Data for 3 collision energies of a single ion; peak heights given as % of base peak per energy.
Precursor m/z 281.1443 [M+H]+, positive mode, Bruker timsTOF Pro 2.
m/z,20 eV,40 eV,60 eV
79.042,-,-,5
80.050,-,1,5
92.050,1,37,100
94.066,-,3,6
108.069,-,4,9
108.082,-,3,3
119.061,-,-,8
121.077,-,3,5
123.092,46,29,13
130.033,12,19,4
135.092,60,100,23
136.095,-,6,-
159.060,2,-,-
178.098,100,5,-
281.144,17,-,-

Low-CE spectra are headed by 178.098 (C9H12N3O+); high-CE spectra are headed by 92.050 (C6H6N+).
FRAGMENTS: 178.098 C9H12N3O+, 135.092 C8H11N2+, 130.033 C5H8NOS+, 123.092 C7H11N2+, 92.050 C6H6N+
FORMULA: C13H20N4OS
SMILES: C(=O)(NCc1cccnc1N(C)C)N1CCSCC1
